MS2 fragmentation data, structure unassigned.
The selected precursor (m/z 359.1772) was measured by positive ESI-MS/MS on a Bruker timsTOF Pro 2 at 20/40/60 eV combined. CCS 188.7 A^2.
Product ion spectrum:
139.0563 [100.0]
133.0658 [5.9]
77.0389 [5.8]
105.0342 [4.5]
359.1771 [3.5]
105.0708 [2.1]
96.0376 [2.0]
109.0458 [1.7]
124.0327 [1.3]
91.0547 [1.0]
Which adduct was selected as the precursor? [M+H]+. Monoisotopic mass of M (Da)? 358.1693. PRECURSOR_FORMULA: C20H24FN2O3+. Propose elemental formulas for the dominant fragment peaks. 139.0563 C8H8FO+; 77.0389 C6H5+. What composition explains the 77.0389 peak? C6H5+. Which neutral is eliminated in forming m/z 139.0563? C12H16N2O2. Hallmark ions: 77.0389 = phenyl. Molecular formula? C20H23FN2O3. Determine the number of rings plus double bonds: 10. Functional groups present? amide; methoxy; tertiary amine; benzene ring; aryl fluoride. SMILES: COc1ccc(CN(C)CC(=O)NC2CCOc3ccccc32)cc1F.
